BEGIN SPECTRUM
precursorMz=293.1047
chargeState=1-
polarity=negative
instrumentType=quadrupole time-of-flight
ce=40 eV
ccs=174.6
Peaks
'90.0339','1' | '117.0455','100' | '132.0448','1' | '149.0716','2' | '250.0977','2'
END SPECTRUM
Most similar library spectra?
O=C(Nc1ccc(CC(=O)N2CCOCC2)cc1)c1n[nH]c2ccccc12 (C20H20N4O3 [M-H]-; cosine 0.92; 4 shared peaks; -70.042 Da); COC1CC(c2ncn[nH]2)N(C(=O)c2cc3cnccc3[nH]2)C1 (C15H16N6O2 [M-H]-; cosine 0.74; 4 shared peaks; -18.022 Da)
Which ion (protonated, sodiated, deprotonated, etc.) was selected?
[M-H]-
Monoisotopic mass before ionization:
294.1117
MolecularFormula:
C16H14N4O2
Which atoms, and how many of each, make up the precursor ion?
C16H13N4O2-
Fragment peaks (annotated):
117.0455 C7H5N2-
Which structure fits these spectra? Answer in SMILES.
c12ccccc1c(C(=O)Nc1ccc(CC(N)=O)cc1)n[nH]2
Compound:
N-[4-(carbamoylmethyl)phenyl]-1H-indazole-3-carboxamide
